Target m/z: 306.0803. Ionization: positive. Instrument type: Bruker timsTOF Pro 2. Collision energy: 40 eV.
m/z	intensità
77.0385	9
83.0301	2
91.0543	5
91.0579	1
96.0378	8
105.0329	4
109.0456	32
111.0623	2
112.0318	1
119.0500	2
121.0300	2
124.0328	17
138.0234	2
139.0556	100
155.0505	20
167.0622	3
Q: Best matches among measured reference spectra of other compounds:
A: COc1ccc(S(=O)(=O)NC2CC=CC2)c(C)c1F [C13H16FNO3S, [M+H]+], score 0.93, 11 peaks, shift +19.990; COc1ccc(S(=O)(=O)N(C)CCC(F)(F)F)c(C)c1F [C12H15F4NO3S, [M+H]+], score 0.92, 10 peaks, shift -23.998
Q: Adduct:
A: [M+H]+
Q: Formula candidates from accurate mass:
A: C12H16FNO5S (-1.0 ppm), C15H15NO4S (+2.8 ppm), C13H18ClFNO2P (-5.7 ppm), C9H18Cl2FN3O3 (+6.9 ppm), C19H7N5 (+9.4 ppm); 53 CHNOPSFCl formulas within 10 ppm
Q: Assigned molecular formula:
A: C12H16FNO5S
Q: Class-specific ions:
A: 109.0456 = fluorobenzyl, 77.0385 = phenyl
Q: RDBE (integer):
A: 5
Q: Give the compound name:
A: 2-(N-methyl-3-fluoro-4-methoxy-2-methylbenzenesulfonamido)propanoic acid
Q: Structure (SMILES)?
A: COc1ccc(S(=O)(=O)N(C)C(C)C(=O)O)c(C)c1F
